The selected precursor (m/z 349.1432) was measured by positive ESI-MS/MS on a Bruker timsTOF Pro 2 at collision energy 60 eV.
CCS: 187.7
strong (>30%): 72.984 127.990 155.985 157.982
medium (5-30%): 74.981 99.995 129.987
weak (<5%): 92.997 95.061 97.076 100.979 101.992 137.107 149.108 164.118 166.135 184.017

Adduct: [M+H]+
Candidate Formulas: C17H21ClN4O2 (+1.8 ppm), C16H29O2PS2 (+3.6 ppm), C12H21FN6O3S (-5.9 ppm), C13H25N4O3PS (-7.4 ppm); 83 CHNOPSFCl formulas within 10 ppm
Formula: C17H21ClN4O2
Smiles: CCOc1ncc(C(=O)N2CCCC(c3cc(C)[nH]n3)C2)cc1Cl
